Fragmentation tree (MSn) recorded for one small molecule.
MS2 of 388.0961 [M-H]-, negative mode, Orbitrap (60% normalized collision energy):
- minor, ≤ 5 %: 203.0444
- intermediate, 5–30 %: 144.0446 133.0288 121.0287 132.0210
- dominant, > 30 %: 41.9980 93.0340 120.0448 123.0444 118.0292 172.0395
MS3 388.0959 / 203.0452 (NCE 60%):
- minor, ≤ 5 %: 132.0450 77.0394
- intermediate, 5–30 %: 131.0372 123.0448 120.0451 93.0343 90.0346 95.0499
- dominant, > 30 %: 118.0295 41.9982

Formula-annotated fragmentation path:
C18H18N3O5S-, minus C8H11NO2S gives C10H7N2O3-
Question: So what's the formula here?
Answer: C18H19N3O5S
Question: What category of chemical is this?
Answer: Organoheterocyclic compounds > Lactams > Beta lactams
Question: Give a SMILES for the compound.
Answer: CC=CC1=C(C(=O)O)N2C(=O)C(NC(=O)C(N)c3ccc(O)cc3)C2SC1
Question: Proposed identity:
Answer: Cefprozil
